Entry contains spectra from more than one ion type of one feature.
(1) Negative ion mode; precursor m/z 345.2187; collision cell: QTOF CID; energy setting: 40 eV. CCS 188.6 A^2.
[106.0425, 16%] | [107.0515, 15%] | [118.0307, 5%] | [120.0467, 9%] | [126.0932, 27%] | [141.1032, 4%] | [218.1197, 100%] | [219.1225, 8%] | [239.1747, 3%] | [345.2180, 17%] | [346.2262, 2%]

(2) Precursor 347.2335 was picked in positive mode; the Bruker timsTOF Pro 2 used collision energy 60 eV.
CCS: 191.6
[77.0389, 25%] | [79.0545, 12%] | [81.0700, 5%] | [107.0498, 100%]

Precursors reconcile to 346.2260 from 345.2187 as [M-H]-; 346.2262 from 347.2335 as [M+H]+.
MolecularFormula:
C20H30N2O3
Major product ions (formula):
from the [M-H]- precursor, 218.1197 C13H16NO2-; 126.0932 C7H12NO-; 120.0467 C7H6NO-; 107.0515 C7H7O-; 106.0425 C7H6O-
Identify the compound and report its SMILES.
O=C(CN(Cc1cccc(O)c1)C1CCC(O)CC1)NC1CCCC1
Name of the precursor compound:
N-cyclopentyl-2-[(4-hydroxycyclohexyl)[(3-hydroxyphenyl)methyl]amino]acetamide
